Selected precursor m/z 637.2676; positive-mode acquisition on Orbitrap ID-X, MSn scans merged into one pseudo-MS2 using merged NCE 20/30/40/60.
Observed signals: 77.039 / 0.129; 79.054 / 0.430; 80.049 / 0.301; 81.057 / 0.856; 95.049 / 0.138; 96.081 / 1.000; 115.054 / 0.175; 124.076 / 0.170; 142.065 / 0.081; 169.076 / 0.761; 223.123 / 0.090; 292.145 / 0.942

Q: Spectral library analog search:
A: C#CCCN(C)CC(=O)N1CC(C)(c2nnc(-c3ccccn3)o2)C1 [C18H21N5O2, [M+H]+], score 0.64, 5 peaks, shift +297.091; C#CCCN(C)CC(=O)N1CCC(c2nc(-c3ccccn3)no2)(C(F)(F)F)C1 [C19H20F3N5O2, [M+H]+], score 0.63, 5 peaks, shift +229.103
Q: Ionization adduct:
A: [M+H]+
Q: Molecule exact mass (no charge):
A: 636.2607
Q: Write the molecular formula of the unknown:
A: C32H35F3N8OS
Q: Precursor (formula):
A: C32H36F3N8OS+
Q: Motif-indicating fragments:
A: 77.039 = phenyl
Q: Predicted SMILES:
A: C(c1cc2c(NC3CCN(Cc4ccc5c(cc(C#N)n5CC56CC(NC=O)(C5)C6)c4C)CC3)nc(NC)nc2s1)C(F)(F)F
